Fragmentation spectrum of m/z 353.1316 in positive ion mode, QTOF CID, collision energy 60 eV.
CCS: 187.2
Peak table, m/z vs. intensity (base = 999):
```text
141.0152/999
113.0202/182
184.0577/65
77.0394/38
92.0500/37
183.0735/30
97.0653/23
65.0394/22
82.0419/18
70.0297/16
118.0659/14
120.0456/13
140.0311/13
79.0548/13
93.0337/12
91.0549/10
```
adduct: [M+H]+
neutral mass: 352.1235
precursor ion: C17H19F2N2O4+
fragments: 184.0577 C9H8F2NO+; 183.0735 C9H9F2N2+; 141.0152 C7H3F2O+; 113.0202 C6H3F2+; 92.0500 C6H6N+
formula: C17H18F2N2O4
rdbe: 9
groups: ester; amide; methoxy; benzene ring; aryl fluoride
smiles: COC(=O)C12CC(C(=O)NCCNC(=O)c3c(F)cccc3F)(C1)C2
